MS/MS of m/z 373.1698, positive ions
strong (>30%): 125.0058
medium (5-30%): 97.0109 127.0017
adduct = [M+H]+
formula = C19H24N4O2S
precursor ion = C19H25N4O2S+
smiles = CC(=O)N(Cc1cncnc1)C1CCCN(C(=O)c2sccc2C)CC1
instrument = Bruker timsTOF Pro 2
collision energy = 60 eV
ccs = 186.5
